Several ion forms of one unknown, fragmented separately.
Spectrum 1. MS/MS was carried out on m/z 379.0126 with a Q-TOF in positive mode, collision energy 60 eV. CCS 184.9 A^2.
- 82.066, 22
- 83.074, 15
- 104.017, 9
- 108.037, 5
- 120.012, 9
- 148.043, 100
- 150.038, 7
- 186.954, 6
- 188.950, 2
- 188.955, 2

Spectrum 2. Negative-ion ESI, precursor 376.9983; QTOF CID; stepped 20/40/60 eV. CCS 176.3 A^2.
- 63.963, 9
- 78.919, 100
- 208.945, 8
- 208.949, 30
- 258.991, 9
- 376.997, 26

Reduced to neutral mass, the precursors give 378.0053 from 379.0126 as [M+H]+; 378.0056 from 376.9983 as [M-H]-.
FORMULA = C13H16BrFN2O3S
FRAGMENTS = from the [M+H]+ precursor, 148.043 C5H10NO2S+; 120.012 C3H6NO2S+; 104.017 C3H6NOS+; 83.074 C5H9N+; 82.066 C5H8N+
SMILES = O=C(CN1CCS(=O)(=O)CC1)NCc1cc(Br)ccc1F
NAME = N-[(5-bromo-2-fluorophenyl)methyl]-2-(1,1-dioxo-1lambda6-thiomorpholin-4-yl)acetamide
